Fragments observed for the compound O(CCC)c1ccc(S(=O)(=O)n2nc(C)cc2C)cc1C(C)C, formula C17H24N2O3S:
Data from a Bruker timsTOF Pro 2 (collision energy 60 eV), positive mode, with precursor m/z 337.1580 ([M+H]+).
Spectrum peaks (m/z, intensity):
m/z:65.0388; abundance:83 / m/z:77.0389; abundance:488; id:C6H5+ / m/z:79.0545; abundance:420 / m/z:91.0549; abundance:1000; id:C7H7+ / m/z:93.0699; abundance:62 / m/z:95.0497; abundance:64 / m/z:103.0549; abundance:49; id:C8H7+ / m/z:105.0706; abundance:255; id:C8H9+ / m/z:107.0501; abundance:538 / m/z:107.0863; abundance:125; id:C8H11+ / m/z:115.0547; abundance:192; id:C9H7+ / m/z:117.0698; abundance:50; id:C9H9+ / m/z:119.0858; abundance:43; id:C9H11+ / m/z:135.0447; abundance:112 / m/z:135.0806; abundance:115; id:C9H11O+ / m/z:151.0758; abundance:56.
